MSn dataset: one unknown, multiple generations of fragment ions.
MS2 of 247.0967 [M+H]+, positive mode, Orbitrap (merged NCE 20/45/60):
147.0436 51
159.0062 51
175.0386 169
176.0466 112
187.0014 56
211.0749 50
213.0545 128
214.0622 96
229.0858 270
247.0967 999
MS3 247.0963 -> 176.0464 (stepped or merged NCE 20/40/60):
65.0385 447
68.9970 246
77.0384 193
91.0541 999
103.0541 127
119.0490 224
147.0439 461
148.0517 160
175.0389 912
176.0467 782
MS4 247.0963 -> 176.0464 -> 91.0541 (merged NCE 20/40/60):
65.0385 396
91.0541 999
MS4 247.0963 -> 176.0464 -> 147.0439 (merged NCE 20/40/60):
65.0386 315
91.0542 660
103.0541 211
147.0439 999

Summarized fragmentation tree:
C14H15O4+ -(C4H7O)-> C10H8O3+ -(CHO)-> C9H7O2+
{"formula": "C14H14O4", "smiles": "CC1(C)Oc2cc3oc(=O)ccc3cc2CC1O", "name": "Decursinol, (-)-"}
